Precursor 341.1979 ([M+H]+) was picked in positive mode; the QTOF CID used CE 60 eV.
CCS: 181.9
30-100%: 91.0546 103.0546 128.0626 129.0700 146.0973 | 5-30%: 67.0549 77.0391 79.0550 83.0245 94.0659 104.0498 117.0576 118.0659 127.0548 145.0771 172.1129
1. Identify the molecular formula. C19H24N4O2
2. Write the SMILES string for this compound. Cc1noc(C2CCCN(C(C(=O)NC3CC3)c3ccccc3)C2)n1
